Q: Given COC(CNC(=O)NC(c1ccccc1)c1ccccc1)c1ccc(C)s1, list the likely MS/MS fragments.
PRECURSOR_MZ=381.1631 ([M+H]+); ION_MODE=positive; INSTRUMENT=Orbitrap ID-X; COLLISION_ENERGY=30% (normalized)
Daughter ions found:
207.092 / 7 C14H11N2+, 167.086 / 100 C13H11+, 140.053 / 11 C7H10NS+
